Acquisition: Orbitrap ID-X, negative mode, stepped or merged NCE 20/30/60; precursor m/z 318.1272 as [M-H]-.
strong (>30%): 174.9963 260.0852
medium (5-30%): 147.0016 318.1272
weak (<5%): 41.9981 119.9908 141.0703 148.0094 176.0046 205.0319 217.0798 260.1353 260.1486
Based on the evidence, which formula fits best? C16H21N3O2S. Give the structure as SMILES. CC1(C)Cc2c(sc(NC(=O)N3CCCCC3)c2C#N)CO1.
